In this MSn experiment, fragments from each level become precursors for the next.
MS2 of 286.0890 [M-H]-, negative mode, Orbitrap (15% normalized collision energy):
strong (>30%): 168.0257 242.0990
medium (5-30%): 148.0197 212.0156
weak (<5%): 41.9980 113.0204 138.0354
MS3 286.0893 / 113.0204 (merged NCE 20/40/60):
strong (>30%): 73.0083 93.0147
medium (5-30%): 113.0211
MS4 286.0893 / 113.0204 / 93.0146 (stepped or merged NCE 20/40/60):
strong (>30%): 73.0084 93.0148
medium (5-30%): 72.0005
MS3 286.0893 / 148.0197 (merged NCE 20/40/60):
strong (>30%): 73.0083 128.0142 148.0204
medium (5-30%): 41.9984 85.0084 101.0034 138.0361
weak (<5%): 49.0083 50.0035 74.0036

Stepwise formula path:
C13H14F2NO4-, minus C7H11NO4 gives C6H3F2-, minus FH gives C6H2F-
Question: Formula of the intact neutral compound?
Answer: C13H15F2NO4
Question: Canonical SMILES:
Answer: CC(C)(C)OC(=O)NC(C(=O)O)c1ccc(F)cc1F
